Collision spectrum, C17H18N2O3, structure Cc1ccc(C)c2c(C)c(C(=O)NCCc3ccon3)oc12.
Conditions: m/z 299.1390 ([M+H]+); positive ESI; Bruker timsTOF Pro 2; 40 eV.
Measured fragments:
mz,intensity
91.0547,11
96.0448,3
115.0547,3
116.0625,8
129.0702,4
131.0861,25
159.0810,3
187.0762,100
